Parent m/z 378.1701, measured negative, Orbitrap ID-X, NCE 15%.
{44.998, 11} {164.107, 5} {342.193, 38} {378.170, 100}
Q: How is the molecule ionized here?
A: [M+Cl]-
Q: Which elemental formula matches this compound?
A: C18H25N5O2
Q: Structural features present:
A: urea, benzene ring
Q: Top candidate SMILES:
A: Cc1nc2n(n1)CC(NC(=O)Nc1cccc(OCC(C)C)c1)CC2
